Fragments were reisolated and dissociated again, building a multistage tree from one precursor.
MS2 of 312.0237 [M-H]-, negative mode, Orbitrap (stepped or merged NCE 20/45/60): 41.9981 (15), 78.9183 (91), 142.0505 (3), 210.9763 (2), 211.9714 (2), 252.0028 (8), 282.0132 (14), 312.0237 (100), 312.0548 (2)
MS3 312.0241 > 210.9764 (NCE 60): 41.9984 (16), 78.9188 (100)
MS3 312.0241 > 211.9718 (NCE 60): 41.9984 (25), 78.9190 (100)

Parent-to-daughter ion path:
C13H15BrNO3- -(C5H8O2)-> C8H7BrNO-
1. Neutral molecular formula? C13H16BrNO3
2. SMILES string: Cc1c(Br)cccc1C(=O)NC1(CO)CCOC1
